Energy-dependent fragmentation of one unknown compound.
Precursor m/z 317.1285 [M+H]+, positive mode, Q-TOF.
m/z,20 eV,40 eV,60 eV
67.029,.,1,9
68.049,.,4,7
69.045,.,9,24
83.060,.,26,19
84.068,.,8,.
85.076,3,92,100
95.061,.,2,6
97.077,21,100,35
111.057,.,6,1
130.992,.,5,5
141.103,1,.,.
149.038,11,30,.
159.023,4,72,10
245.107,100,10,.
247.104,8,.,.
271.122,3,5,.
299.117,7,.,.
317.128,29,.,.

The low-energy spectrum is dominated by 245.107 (C9H17N4O2S+), the high-energy spectrum by 85.076 (C4H9N2+).
FRAGMENTS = 245.107 C9H17N4O2S+, 159.023 C5H7N2O2S+, 97.077 C5H9N2+, 85.076 C4H9N2+, 83.060 C4H7N2+, 69.045 C3H5N2+
FORMULA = C12H20N4O4S
SMILES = CCn1cc(S(=O)(=O)N2CCN(C(=O)C(C)O)CC2)cn1
